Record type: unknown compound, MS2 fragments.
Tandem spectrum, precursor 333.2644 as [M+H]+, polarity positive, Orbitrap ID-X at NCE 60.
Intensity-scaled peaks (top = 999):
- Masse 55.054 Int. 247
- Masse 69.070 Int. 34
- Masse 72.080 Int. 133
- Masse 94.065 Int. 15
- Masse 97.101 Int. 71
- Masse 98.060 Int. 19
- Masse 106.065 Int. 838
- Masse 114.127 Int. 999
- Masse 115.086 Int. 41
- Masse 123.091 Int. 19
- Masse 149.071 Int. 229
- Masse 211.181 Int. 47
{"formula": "C19H32N4O", "smiles": "CC1CC(C)CN(C(C)(C)CNC(=O)NCCc2ccccn2)C1"}
